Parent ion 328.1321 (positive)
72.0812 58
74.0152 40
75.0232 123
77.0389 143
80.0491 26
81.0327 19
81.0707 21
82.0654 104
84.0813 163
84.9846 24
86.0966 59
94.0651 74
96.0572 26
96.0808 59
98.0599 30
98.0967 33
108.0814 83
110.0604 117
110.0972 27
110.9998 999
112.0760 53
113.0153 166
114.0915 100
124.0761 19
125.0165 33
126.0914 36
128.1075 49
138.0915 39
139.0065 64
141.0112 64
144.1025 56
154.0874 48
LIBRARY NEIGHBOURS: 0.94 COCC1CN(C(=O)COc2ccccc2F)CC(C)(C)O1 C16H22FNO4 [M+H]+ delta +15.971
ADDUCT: [M+H]+
FORMULA: C16H22ClNO4
FRAGMENTS: 113.0153 C6H6Cl+; 110.9998 C6H4Cl+; 84.0813 C5H10N+; 77.0389 C6H5+; 75.0232 C6H3+
DIAGNOSTIC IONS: 77.0389 = phenyl
SMILES: COCC1CN(C(=O)COc2ccc(Cl)cc2)CC(C)(C)O1
NAME: 2-(4-chlorophenoxy)-1-[6-(methoxymethyl)-2,2-dimethylmorpholin-4-yl]ethan-1-one
INSTRUMENT: Bruker timsTOF Pro 2
COLLISION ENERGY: 60 eV
CCS: 182.5
